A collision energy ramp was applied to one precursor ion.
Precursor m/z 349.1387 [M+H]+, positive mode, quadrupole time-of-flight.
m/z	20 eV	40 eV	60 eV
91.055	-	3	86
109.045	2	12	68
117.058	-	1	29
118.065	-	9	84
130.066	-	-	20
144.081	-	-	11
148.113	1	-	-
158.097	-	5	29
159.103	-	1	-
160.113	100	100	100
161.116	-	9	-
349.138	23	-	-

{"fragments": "158.097 C11H12N+; 144.081 C10H10N+; 130.066 C9H8N+; 118.065 C8H8N+; 117.058 C8H7N+; 109.045 C7H6F+; 91.055 C7H7+", "formula": "C18H21FN2O2S", "smiles": "O=S(=O)(Cc1ccc(F)cc1)NCc1ccccc1N1CCCC1", "name": "1-(4-fluorophenyl)-N-{[2-(pyrrolidin-1-yl)phenyl]methyl}methanesulfonamide"}
